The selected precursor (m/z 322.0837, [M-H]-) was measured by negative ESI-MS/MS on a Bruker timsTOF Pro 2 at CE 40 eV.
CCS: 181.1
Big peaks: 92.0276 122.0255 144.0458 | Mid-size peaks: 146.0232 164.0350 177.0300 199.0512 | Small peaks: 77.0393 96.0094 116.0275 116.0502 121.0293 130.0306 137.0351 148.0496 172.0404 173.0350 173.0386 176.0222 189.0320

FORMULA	C17H13N3O4
SMILES	O=C(NCc1coc(-c2ccccc2)n1)c1cccc([N+](=O)[O-])c1
